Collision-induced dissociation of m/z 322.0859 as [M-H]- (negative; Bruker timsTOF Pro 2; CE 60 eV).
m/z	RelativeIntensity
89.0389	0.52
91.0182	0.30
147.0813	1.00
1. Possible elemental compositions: C13H19ClFNO5 (-1.2 ppm), C14H17N3O4S (-2.5 ppm), C12H16F3N3O2S (+5.1 ppm), C19H14FNO3 (-8.0 ppm); 62 CHNOPSFCl formulas within 10 ppm
2. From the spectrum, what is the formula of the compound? C14H17N3O4S
3. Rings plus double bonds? 8
4. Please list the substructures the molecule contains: sulfonamide, benzene ring
5. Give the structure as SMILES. CCc1nc(NS(=O)(=O)c2cccc3c2OC(C)(C)C3)no1
